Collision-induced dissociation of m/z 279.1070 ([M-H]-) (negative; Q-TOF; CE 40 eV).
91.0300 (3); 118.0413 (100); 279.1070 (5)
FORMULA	C13H14F2N4O
GROUPS	amide; pyridine; imidazole
SMILES	O=C(NC1CCC(F)(F)CC1)c1ccc2nc[nH]c2n1
